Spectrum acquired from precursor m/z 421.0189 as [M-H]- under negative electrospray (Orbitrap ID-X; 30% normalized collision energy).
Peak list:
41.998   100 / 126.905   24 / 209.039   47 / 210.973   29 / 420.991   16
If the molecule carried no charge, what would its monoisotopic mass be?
422.0259
Possible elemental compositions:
C19H16Cl2N2O3S (+0.7 ppm), C17H12ClFN4O4S (+2.4 ppm), C13H20ClFO8S2 (-2.5 ppm), C23H12F2O2S2 (+3.6 ppm); 169 CHNOPSFCl formulas within 5 ppm
Predicted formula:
C19H16Cl2N2O3S
Which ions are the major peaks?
210.973 C10H5Cl2O-; 209.039 C9H9N2O2S-; 41.998 CNO-
What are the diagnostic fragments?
41.998 = cyanate
Output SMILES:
O=C(NCCCNC(=O)c1cccs1)c1ccc(-c2ccc(Cl)c(Cl)c2)o1
What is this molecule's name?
5-(3,4-dichlorophenyl)-N-{3-[(thiophen-2-ylcarbonyl)amino]propyl}furan-2-carboxamide
